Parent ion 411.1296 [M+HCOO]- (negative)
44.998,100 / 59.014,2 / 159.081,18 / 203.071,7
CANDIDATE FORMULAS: C11H23Cl2F3N6 (+0.2 ppm), C18H22O8 (-0.2 ppm), C14H18F4N4O3 (-0.3 ppm), C17H26ClF2O2P (-3.6 ppm), C15H28ClN2O2PS (+4.5 ppm); 52 CHNOPSFCl formulas within 5 ppm
FORMULA: C18H22O8
FRAGMENTS: 203.071 C12H11O3-; 159.081 C11H11O-; 44.998 CHO2-
CLASS: Carbohydrates and carbohydrate conjugates
SMILES: C=C(C)C1Cc2cc(C(=O)OC3OC(CO)C(O)C(O)C3O)ccc2O1
INSTRUMENT: Orbitrap ID-X
COLLISION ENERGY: 60% (normalized)
